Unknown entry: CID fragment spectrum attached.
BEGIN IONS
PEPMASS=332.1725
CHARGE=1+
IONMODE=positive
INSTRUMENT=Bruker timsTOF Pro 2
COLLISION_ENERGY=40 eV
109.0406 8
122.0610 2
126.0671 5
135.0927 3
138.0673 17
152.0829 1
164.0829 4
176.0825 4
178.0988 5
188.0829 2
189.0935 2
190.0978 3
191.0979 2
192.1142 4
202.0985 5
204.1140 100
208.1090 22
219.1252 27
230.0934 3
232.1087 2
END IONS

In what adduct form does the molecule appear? [M+H]+. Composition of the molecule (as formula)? C16H21N5O3. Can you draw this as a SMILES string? N1(c2nccc(OC)n2)CCCC(O)(Cc2nc(C3CC3)no2)C1.
